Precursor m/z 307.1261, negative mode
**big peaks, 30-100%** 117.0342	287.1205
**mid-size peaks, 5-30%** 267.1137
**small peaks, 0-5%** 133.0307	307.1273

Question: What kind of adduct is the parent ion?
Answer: [M-H]-
Question: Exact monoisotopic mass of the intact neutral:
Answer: 308.1336
Question: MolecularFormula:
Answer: C16H18F2N2O2
Question: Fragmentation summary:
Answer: 287.1205 C16H16FN2O2-, 267.1137 C16H15N2O2-, 117.0342 C8H5O-
Question: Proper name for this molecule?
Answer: N-{[1-(2,2-difluoroethyl)pyrrolidin-2-yl]methyl}-1-benzofuran-3-carboxamide
Question: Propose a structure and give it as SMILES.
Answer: c12ccccc1c(C(=O)NCC1CCCN1CC(F)F)co2
Question: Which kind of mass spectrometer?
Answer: Bruker timsTOF Pro 2
Question: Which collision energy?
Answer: 20 eV
Question: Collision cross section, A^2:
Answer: 170.6
